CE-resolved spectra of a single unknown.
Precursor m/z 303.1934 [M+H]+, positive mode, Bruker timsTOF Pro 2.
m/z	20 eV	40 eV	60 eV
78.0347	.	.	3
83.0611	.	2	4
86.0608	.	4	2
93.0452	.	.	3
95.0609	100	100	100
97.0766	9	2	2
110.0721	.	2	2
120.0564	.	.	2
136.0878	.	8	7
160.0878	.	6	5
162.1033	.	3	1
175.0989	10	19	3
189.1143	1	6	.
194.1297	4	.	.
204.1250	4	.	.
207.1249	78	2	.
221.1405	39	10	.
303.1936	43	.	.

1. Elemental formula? C15H22N6O
2. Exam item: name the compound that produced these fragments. 3-cyclopropyl-5-[(2S,4R)-4-methoxy-1-[(1-methyl-1H-imidazol-5-yl)methyl]pyrrolidin-2-yl]-1H-1,2,4-triazole
3. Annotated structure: COC1CC(c2nc(C3CC3)n[nH]2)N(Cc2cncn2C)C1
